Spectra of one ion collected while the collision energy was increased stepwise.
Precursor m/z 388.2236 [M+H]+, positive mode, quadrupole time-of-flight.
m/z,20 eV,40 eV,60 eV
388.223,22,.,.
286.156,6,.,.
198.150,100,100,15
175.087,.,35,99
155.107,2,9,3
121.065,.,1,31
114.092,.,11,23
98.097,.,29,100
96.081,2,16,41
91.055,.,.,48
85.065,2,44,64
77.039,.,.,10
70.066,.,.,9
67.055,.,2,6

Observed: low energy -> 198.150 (C11H20NO2+) base peak; high energy -> 98.097 (C6H12N+) base peak.
Q: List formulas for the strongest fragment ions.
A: 198.150 C11H20NO2+, 175.087 C10H11N2O+, 121.065 C8H9O+, 114.092 C6H12NO+, 98.097 C6H12N+, 96.081 C6H10N+, 91.055 C7H7+, 85.065 C5H9O+
Q: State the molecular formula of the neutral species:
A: C21H29N3O4
Q: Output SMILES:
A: COc1cc(-c2noc(CN3CCC(OCC4CCCO4)CC3)n2)ccc1C
